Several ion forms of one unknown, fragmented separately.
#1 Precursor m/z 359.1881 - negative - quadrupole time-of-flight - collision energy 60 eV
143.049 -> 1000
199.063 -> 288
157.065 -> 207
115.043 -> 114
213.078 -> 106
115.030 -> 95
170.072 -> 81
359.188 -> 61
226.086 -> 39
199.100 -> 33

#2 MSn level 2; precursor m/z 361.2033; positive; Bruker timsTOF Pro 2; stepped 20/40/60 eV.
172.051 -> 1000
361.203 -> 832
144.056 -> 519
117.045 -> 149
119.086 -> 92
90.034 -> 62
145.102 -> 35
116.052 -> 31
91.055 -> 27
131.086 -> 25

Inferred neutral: 360.1954 from 359.1881 as [M-H]-; 360.1960 from 361.2033 as [M+H]+
1. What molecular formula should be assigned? C22H24N4O
2. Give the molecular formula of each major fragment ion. from the [M+H]+ precursor, 172.051 C9H6N3O+; 145.102 C11H13+; 144.056 C8H6N3+; 119.086 C9H11+; 90.034 C6H4N+
3. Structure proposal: CCc1ccc(C2CCN(C(=O)c3ccc(-c4ncn[nH]4)cc3)CC2)cc1
